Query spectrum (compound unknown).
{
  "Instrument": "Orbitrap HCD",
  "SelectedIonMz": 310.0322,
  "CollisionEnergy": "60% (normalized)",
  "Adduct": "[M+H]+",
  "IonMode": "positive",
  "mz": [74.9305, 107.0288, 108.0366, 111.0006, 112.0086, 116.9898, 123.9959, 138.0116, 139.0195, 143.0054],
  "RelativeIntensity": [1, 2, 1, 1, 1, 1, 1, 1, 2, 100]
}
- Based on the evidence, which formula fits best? C12H9ClFN5S
- Canonical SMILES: n1nn(C)c2ncnc(SCc3c(F)cccc3Cl)c12
